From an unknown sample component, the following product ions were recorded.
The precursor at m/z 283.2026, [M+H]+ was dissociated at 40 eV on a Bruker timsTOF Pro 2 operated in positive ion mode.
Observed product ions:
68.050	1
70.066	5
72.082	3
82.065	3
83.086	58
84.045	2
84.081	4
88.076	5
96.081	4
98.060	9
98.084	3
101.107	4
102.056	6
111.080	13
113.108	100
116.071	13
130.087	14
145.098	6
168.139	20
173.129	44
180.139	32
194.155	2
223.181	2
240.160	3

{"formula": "C15H26N2O3", "name": "3-[4-(2-cyclopentylacetyl)-1,4-diazepan-1-yl]propanoic acid", "smiles": "O=C(O)CCN1CCCN(C(=O)CC2CCCC2)CC1"}
